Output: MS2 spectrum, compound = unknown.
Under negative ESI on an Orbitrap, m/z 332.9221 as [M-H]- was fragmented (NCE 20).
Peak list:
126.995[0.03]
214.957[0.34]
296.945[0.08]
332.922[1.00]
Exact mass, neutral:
333.9292
The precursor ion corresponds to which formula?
C12H7Cl2O3S2-
Fragment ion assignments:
296.945 C12H6ClO3S2-; 214.957 C8H4ClO3S-
Peak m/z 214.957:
C8H4ClO3S-
Annotated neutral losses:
ClH (hydrogen chloride) to 296.945
Chemical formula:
C12H8Cl2O3S2
RDB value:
8
What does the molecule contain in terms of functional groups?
sulfone, ketone, benzene ring, thiophene, aryl chloride
SMILES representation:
O=C(CS(=O)(=O)c1ccc(Cl)cc1)c1ccc(Cl)s1
